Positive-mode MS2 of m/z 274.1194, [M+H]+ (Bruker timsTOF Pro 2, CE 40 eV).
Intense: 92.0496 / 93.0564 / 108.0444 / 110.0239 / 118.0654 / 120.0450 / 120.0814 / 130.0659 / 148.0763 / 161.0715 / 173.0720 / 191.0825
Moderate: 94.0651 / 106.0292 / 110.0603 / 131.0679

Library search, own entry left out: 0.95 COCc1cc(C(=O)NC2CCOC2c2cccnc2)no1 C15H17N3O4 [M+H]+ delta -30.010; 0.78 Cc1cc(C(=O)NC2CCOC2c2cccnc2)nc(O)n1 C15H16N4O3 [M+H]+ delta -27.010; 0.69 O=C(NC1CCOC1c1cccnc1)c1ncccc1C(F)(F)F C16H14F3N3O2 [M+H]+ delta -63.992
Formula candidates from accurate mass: C6H17ClFN7O2 (+1.8 ppm), C14H15N3O3 (+2.9 ppm), C12H17F2N3S (+3.7 ppm); 24 CHNOPSFCl formulas within 10 ppm
Composition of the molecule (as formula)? C14H15N3O3
Determine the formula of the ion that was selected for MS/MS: C14H16N3O3+
m/z 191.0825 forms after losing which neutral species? C4H5NO
In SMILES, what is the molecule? Cc1cc(C(=O)NC2CCOC2c2cccnc2)no1
